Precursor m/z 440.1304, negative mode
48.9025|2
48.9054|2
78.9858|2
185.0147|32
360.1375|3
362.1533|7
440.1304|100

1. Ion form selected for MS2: [M-H]-
2. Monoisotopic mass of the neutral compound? 441.1392
3. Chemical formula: C19H27N3O5S2
4. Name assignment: Dofetilide
5. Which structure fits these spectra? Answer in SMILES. C(CN(C)CCc1ccc(NS(C)(=O)=O)cc1)Oc1ccc(NS(C)(=O)=O)cc1
6. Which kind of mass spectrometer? Orbitrap ID-X
7. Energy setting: NCE 20%
